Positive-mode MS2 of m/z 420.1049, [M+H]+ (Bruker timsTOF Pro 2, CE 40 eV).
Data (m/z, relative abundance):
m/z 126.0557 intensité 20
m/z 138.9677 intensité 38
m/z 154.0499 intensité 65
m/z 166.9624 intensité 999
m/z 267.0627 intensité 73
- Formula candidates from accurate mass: C19H21N3O4S2 (+0.7 ppm), C19H25Cl2FNO2P (-1.9 ppm), C17H24ClFN3O2PS (-5.5 ppm), C15H22F4NO4PS (+7.9 ppm); 218 CHNOPSFCl formulas within 10 ppm
- Based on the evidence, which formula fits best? C19H21N3O4S2
- Calculated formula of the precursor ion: C19H22N3O4S2+
- Connectivity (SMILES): CN(C(=O)c1cc2sccc2s1)C1CCN(C(=O)CCN2C(=O)CCC2=O)C1
